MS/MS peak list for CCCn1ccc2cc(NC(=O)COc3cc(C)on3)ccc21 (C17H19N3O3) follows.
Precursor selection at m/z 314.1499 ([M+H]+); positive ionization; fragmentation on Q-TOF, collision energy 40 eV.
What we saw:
strong (>30%): 118.0657 [C8H8N+] 130.0655 [C9H8N+] 145.0764 [C9H9N2+] 172.0636 [C10H8N2O+] 173.0712 [C10H9N2O+] 187.1235 [C12H15N2+]
medium (5-30%): 112.0400 [C5H6NO2+] 144.0687 [C9H8N2+] 146.0744 187.0872 [C11H11N2O+] 212.1189
CCS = 179.9
